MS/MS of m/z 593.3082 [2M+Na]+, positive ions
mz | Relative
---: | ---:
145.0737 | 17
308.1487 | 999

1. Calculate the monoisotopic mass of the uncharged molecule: 285.1590
2. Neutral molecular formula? C15H19N5O
3. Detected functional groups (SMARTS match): amide; pyridine; pyrazole
4. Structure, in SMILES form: n1ccc(N(C)C)cc1C(=O)Nc1cc2n(n1)CCCC2
5. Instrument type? Bruker timsTOF Pro 2
6. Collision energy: 60 eV
7. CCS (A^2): 254.6
